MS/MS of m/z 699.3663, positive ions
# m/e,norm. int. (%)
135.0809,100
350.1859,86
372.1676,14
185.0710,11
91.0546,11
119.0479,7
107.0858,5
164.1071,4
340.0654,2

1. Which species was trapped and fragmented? [2M+H]+
2. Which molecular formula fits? C21H23N3O2
3. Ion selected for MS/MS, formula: C42H47N6O4+
4. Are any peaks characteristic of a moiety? 91.0546 = benzyl/tropylium
5. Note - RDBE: 12
6. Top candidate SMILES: CCOc1ccccc1CN(C)C(=O)c1ccc(Cn2cccn2)cc1
7. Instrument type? Bruker timsTOF Pro 2
8. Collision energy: stepped 20/40/60 eV
9. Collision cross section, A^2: 266.0
